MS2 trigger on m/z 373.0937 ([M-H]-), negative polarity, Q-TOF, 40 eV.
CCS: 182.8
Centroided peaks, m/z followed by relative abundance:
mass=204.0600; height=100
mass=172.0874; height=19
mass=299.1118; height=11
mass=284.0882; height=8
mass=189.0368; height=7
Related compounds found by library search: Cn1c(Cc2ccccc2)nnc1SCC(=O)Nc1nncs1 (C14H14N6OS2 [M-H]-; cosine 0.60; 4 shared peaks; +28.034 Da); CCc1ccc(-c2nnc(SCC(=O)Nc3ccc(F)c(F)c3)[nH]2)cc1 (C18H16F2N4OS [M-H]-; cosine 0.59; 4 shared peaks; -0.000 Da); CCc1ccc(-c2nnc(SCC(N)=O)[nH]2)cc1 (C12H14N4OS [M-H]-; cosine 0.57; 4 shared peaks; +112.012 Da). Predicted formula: C18H16F2N4OS. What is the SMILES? Cc1cccc(-c2nnc(SCC(=O)Nc3ccc(F)c(F)c3)n2C)c1.
